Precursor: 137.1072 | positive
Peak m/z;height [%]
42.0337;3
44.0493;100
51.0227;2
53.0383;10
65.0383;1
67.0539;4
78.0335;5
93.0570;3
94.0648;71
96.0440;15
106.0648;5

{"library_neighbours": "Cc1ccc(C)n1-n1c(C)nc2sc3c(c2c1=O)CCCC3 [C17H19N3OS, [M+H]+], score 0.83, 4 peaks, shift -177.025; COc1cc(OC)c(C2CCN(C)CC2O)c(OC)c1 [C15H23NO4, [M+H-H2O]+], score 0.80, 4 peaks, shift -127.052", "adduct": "[M+H]+", "neutral_mass": "136.1000", "formula": "C8H12N2", "fragments": "106.0648 C7H8N+, 94.0648 C6H8N+, 78.0335 C5H4N+, 44.0493 C2H6N+", "neutral_losses": "CH5N (methylamine) to 106.0648", "np_class": "Alkaloids / Nicotinic acid alkaloids", "name": "betahistine", "smiles": "CNCCc1ccccn1", "reported_from": "Caenorhabditis elegans", "instrument": "Orbitrap ID-X", "collision_energy": "60% (normalized)"}
